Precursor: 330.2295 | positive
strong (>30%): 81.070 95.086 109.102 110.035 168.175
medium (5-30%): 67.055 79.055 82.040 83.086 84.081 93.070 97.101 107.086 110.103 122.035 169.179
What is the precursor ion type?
[M+H]+
What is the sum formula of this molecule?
C18H27N5O
Ring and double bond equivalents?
8
What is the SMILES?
N#CCCn1ccc(NC(=O)N2CCCC3(CCCCC3)CC2)n1
Which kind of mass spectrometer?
Bruker timsTOF Pro 2
CE:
60 eV
CCS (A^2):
186.4
